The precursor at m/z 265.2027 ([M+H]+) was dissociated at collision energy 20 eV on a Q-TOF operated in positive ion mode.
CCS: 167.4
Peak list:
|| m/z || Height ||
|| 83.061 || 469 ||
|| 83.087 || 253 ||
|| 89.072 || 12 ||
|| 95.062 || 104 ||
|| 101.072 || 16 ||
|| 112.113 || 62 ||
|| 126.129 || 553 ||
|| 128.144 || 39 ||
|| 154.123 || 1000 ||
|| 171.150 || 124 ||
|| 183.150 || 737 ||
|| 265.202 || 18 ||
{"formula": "C14H24N4O", "smiles": "n1[nH]cc(CNC(=O)N(CC)C2CCCCC2)c1C", "name": "1-cyclohexyl-1-ethyl-3-[(3-methyl-1H-pyrazol-4-yl)methyl]urea"}
